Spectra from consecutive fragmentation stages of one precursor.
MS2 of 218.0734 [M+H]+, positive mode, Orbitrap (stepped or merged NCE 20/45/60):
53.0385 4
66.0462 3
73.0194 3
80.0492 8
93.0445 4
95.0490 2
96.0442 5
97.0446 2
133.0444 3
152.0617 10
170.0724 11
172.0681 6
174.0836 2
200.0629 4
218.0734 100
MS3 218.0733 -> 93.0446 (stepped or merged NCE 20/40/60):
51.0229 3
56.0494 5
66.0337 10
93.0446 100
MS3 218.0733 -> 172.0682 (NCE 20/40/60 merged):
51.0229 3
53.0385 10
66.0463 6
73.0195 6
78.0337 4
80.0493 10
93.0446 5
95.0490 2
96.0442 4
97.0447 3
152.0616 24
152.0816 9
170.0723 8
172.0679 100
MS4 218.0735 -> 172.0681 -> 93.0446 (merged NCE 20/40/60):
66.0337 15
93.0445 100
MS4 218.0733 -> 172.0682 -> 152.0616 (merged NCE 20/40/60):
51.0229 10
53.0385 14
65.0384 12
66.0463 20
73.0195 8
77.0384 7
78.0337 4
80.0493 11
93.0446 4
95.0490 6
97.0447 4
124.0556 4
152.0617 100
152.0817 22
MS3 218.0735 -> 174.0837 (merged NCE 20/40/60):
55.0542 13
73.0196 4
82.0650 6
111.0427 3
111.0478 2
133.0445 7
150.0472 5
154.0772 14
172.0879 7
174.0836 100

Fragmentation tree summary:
C8H10F2N3O2+ -(C3H5F2NO2)-> C5H5N2+
C8H10F2N3O2+ -(CH2O2)-> C7H8F2N3+ -(C2H3F2N)-> C5H5N2+
C8H10F2N3O2+ -(CH2O2)-> C7H8F2N3+ -(FH)-> C7H7FN3+
C8H10F2N3O2+ -(CO2)-> C7H10F2N3+
1. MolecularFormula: C8H9F2N3O2
2. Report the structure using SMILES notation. O=C(O)C1CCc2nnc(C(F)F)n2C1
